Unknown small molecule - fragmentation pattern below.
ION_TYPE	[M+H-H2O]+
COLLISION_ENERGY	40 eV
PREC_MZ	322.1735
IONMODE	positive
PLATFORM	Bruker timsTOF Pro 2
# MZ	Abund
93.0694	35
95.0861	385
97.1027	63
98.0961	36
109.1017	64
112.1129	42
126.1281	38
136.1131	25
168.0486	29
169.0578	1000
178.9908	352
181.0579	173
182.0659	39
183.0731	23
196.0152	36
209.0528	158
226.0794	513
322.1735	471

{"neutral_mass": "339.1758", "fragments": "226.0794 C10H10F2N3O+, 209.0528 C10H7F2N2O+, 182.0659 C9H8F2N2+, 181.0579 C9H7F2N2+, 169.0578 C8H7F2N2+, 112.1129 C7H14N+, 97.1027 C7H13+, 95.0861 C7H11+", "formula": "C17H23F2N3O2", "smiles": "O=C(C)Nc1cc(F)c(F)cc1NCC(=O)NC1CCC(C)CC1"}
